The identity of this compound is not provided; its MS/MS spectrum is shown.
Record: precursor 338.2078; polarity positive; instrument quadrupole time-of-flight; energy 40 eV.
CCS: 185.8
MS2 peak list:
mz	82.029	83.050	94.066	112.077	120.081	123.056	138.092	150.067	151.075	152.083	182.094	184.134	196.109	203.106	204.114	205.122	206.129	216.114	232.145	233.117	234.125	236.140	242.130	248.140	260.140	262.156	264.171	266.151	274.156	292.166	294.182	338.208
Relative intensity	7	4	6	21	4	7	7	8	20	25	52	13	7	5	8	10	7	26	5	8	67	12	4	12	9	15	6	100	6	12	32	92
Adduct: [M+H]+
Neutral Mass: 337.2002
Precursor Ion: C17H28N3O4+
Fragments: 266.151 C13H20N3O3+, 234.125 C12H16N3O2+, 182.094 C8H12N3O2+
Formula: C17H27N3O4
Rdbe: 6
Groups: alcohol; methoxy; aniline nitrogen; piperidine; pyrimidine
Smiles: CCOC1CC(O)C12CCN(c1cc(OC)nc(COC)n1)CC2
